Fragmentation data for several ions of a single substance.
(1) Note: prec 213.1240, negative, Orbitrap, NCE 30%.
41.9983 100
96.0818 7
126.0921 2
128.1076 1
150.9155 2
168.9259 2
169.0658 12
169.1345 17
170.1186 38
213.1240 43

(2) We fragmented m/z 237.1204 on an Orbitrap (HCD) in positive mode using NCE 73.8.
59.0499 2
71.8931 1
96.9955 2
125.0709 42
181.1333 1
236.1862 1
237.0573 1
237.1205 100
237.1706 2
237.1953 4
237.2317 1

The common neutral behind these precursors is 214.1313 from 213.1240 as [M-H]-, 214.1312 from 237.1204 as [M+Na]+.
formula	C10H18N2O3
fragments	from the [M-H]- precursor, 170.1186 C9H16NO2-, 169.1345 C9H17N2O-, 96.0818 C6H10N-, 41.9983 CNO-
np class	Alkaloids > Histidine alkaloids > Imidazole alkaloids
smiles	CC1NC(=O)NC1CCCCCC(=O)O
name	d-Desthiobiotin
reported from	Escherichia coli
